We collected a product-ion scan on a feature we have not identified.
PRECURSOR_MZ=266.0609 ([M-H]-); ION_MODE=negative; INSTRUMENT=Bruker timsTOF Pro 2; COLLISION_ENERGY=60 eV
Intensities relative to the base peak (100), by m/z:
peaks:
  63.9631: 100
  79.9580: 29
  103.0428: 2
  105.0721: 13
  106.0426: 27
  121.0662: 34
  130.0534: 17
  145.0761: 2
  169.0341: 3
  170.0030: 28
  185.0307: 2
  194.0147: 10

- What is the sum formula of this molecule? C11H13N3O3S
- Structure, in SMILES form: CCc1cccc(S(=O)(=O)Nc2nonc2C)c1
